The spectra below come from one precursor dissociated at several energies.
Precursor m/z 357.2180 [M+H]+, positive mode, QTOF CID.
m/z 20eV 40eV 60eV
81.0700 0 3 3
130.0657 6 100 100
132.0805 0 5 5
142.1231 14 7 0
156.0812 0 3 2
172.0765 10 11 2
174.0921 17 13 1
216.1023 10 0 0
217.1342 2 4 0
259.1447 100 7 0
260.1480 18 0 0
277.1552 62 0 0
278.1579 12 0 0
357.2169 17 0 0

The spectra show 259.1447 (C15H19N2O2+) as the strongest signal at low energy, with 130.0657 (C9H8N+) taking its place at high energy.
Annotated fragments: 277.1552 C15H21N2O3+, 259.1447 C15H19N2O2+, 216.1023 C13H14NO2+, 174.0921 C11H12NO+, 172.0765 C11H10NO+, 142.1231 C8H16NO+, 130.0657 C9H8N+
Identify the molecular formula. C21H28N2O3
Proposed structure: CC(=O)N1CC(CCC(=O)N2CCOCC23CCCC3)c2ccccc21
